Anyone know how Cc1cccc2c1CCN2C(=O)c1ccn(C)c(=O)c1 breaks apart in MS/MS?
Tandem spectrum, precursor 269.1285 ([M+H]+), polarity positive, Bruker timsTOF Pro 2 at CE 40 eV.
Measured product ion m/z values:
80.0497 [21] "C5H6N+"
108.0450 [15] "C6H6NO+"
109.0528 [100] "C6H7NO+"
132.0813 [25] "C9H10N+"
133.0889 [18] "C9H11N+"
136.0400 [15] "C7H6NO2+"
200.1075 [7]
269.1280 [5] "C16H17N2O2+"
